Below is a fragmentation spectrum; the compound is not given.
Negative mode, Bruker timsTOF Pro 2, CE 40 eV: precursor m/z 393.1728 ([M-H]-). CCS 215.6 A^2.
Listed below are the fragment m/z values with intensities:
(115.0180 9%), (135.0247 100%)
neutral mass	394.1805
precursor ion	C22H22FN4O2-
fragments	135.0247 C8H4FO-; 115.0180 C8H3O-
formula	C22H23FN4O2
rdbe	13
groups	amide, benzene ring, piperidine, pyrrolidine, furan, pyrimidine, aryl fluoride
smiles	Cc1cc(N2C3CCC2CC(NC(=O)c2cc4cc(F)ccc4o2)C3)nc(C)n1
